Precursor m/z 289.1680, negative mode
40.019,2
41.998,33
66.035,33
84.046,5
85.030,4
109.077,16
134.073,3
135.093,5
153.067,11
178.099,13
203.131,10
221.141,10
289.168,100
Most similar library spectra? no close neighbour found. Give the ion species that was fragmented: [M-H]-. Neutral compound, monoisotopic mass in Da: 290.1743. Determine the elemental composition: C15H22N4O2. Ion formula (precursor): C15H21N4O2-. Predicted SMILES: CC(C)c1cc(C(=O)N2CCN(C(=O)C3CC3)CC2)n[nH]1. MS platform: Orbitrap ID-X. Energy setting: merged NCE 20/30/60.
